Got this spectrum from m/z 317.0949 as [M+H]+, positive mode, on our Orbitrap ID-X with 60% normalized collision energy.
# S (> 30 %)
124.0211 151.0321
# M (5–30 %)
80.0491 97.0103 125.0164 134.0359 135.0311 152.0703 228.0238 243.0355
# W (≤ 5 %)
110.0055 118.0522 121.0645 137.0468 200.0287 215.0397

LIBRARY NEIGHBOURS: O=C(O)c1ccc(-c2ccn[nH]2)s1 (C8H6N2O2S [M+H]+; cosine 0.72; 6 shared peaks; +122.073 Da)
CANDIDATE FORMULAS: C8H20N4O5S2 (+0.4 ppm), C16H16N2O3S (-1.7 ppm), C18H17ClO3 (+3.2 ppm); 34 CHNOPSFCl formulas within 5 ppm
FORMULA: C16H16N2O3S
SMILES: COc1ccc(C2CC(c3ccsc3)=NN2C(C)=O)cc1O
